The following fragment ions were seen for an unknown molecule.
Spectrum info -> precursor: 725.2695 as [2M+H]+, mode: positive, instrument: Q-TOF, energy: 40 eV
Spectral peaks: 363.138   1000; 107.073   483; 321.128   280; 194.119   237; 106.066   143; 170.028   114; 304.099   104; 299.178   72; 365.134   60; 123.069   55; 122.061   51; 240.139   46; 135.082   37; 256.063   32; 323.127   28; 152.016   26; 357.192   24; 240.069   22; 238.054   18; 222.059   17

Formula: C18H22N2O4S
Smiles: COc1ccc(CCNC(C)=O)cc1S(=O)(=O)N(C)c1ccccc1
